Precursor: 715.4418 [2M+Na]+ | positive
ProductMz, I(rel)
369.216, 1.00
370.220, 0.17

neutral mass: 346.2256
formula: C20H30N2O3
instrument: Bruker timsTOF Pro 2
collision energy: stepped 20/40/60 eV
ccs: 279.5
